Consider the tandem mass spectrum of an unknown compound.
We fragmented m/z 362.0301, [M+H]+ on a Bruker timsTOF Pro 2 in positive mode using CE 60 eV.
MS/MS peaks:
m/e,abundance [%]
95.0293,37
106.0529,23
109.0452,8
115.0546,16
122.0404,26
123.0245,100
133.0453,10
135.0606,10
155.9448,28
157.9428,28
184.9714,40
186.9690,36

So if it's [M+H]+, the molecule itself is 362.0301 - 1.0073 = 361.0228 Da.
The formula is C16H13BrFN3O (+0.6 ppm, RDBE 11).
Product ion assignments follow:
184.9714 C6H6BrN2+, loss of C10H8FNO
155.9448 C5H3BrN+, loss of C11H11FN2O
109.0452 C7H6F+, loss of C9H8BrN3O; fluorobenzyl
106.0529 C6H6N2+, loss of C10H8BrFNO
95.0293 C6H4F+, loss of C10H10BrN3O
The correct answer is 5-bromo-N-{2-[2-(4-fluorophenyl)-1,3-oxazol-4-yl]ethyl}pyridin-3-amine, C16H13BrFN3O, SMILES Fc1ccc(-c2nc(CCNc3cncc(Br)c3)co2)cc1.
